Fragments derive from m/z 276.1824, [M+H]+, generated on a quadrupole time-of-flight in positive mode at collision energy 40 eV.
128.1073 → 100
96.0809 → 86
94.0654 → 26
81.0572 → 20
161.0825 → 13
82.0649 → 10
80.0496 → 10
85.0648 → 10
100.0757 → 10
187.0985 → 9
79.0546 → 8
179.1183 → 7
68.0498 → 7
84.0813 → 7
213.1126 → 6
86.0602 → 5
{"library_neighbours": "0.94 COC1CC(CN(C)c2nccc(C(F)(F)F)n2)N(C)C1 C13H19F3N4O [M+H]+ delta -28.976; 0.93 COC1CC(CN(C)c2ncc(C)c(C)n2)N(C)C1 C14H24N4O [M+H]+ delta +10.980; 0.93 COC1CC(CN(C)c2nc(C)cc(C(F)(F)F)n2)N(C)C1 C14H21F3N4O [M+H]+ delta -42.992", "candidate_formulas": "C14H21N5O (+1.9 ppm), C12H26N3O2P (-4.1 ppm), C9H21F4N5 (+6.6 ppm), C13H25NO5 (+6.7 ppm); 7 CHNOPSFCl formulas within 10 ppm", "formula": "C14H21N5O", "groups": "methoxy; tertiary amine; nitrile; pyrrolidine; pyrimidine", "smiles": "COC1CC(CN(C)c2nc(C)cc(C#N)n2)N(C)C1"}
